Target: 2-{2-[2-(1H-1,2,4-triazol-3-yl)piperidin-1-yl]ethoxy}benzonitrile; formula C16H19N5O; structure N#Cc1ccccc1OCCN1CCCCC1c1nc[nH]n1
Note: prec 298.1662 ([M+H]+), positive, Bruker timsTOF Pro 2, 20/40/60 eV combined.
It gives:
peak_mz=82.0659 | h=0.02 | label=C5H8N+
peak_mz=83.0736 | h=0.10 | label=C5H9N+
peak_mz=96.0814 | h=0.03 | label=C6H10N+
peak_mz=110.0969 | h=0.02 | label=C7H12N+
peak_mz=111.1046 | h=0.06 | label=C7H13N+
peak_mz=201.1030 | h=0.03 | label=C12H13N2O+
peak_mz=229.1350 | h=1.00 | label=C14H17N2O+
peak_mz=298.1669 | h=0.34 | label=C16H20N5O+
